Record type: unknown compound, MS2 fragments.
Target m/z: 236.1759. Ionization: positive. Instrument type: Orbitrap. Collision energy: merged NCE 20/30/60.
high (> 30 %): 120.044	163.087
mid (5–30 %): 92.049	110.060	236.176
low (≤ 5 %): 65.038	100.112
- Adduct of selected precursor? [M+H]+
- Neutral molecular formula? C13H21N3O
- Compound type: Benzene and substituted derivatives / Benzoic acids and derivatives
- What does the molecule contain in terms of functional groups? amide, tertiary amine, aniline nitrogen, benzene ring
- Proposed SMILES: CCN(CC)CCNC(=O)c1ccc(N)cc1
- Known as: Procainamide
